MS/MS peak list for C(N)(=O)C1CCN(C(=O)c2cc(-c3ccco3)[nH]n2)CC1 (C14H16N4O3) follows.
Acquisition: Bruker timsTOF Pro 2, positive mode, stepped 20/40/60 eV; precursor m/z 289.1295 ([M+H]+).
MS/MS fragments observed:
> 77.0389   12 C6H5+
> 78.0340   5 C5H4N+
> 84.0809   6 C5H10N+
> 105.0342   13
> 106.0294   18
> 112.0767   8 C6H10NO+
> 129.1030   5 C6H13N2O+
> 161.0354   100 C8H5N2O2+
> 190.0617   8 C9H8N3O2+
> 244.1086   28 C13H14N3O2+
> 272.1042   29 C14H14N3O3+
> 289.1300   28 C14H17N4O3+
